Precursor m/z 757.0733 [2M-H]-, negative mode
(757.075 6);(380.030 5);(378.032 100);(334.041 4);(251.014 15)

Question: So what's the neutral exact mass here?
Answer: 379.0394
Question: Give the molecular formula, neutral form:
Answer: C16H14ClN3O4S
Question: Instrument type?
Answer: Bruker timsTOF Pro 2
Question: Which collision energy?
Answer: 20 eV
Question: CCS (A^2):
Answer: 260.4
